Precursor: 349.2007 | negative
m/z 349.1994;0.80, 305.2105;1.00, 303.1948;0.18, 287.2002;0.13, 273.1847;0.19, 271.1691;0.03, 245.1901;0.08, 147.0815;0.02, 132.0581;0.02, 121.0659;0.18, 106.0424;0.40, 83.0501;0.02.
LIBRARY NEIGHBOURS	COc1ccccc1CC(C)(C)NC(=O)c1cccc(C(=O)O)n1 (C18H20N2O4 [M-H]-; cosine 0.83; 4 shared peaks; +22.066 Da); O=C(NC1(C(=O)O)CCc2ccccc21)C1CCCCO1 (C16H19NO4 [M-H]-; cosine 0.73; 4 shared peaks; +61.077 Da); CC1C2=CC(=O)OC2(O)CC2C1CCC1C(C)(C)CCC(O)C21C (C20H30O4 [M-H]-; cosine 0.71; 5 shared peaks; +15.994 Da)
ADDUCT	[M-H]-
FORMULA	C20H30O5
FRAGMENTS	305.2105 C19H29O3-; 303.1948 C19H27O3-; 287.2002 C19H27O2-; 273.1847 C18H25O2-; 271.1691 C18H23O2-; 245.1901 C17H25O-; 121.0659 C8H9O-; 106.0424 C7H6O-
CLASS	Organoheterocyclic compounds / Naphthofurans
SMILES	CC1(CO)CCCC2(C)C3CC4(O)OC(=O)C=C4C(C)C3C(O)CC12
INSTRUMENT	Orbitrap ID-X, MSn scans merged into one pseudo-MS2
COLLISION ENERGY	NCE 20/40/45/60 merged
